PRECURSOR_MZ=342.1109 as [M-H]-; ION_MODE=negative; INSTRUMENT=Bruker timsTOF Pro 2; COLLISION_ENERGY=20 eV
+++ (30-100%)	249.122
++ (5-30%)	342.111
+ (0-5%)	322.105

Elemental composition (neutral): C12H20F3N3O3S. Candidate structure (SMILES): C1CN(S(=O)(=O)NC)CCC1C(=O)NC(C1CC1)C(F)(F)F.
